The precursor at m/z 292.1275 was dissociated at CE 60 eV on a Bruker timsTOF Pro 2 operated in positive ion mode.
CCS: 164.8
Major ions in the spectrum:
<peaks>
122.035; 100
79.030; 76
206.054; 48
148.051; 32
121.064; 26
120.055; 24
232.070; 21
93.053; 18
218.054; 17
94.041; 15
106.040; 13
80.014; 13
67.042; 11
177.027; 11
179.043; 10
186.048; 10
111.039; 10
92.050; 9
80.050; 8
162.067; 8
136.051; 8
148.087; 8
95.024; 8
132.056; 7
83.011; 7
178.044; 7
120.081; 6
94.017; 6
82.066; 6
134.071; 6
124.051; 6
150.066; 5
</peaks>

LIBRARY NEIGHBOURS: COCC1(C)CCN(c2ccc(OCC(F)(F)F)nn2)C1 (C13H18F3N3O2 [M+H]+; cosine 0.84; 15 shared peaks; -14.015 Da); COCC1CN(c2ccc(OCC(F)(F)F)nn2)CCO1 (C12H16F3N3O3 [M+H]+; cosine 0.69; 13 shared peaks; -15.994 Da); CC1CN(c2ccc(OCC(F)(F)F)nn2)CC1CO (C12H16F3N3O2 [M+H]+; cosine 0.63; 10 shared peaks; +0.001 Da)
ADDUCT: [M+H]+
CANDIDATE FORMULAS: C8H18N7O3P (-2.2 ppm), C12H16F3N3O2 (+2.6 ppm), C10H21F3NO3P (-3.1 ppm); 22 CHNOPSFCl formulas within 10 ppm
FORMULA: C12H16F3N3O2
FRAGMENTS: 232.070 C9H9F3N3O+, 218.054 C8H7F3N3O+, 206.054 C7H7F3N3O+, 148.051 C7H6N3O+, 122.035 C5H4N3O+, 120.055 C6H6N3+, 106.040 C5H4N3+, 67.042 C4H5N+
SMILES: COC1CCN(c2ccc(OCC(F)(F)F)nn2)CC1
